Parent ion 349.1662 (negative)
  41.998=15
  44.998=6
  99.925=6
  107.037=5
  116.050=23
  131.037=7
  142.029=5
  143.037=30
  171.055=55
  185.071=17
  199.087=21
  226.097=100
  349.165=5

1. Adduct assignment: [M-H]-
2. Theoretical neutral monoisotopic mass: 350.1743
3. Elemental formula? C20H22N4O2
4. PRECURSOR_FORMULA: C20H21N4O2-
5. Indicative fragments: 41.998 = cyanate
6. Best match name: 3-{4-[(6-METHOXYPYRIDIN-3-YL)METHYL]PIPERAZINE-1-CARBONYL}-1H-INDOLE
7. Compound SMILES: O=C(c1c[nH]c2ccccc12)N1CCN(Cc2ccc(OC)nc2)CC1
8. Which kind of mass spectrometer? Orbitrap ID-X
9. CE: NCE 60%
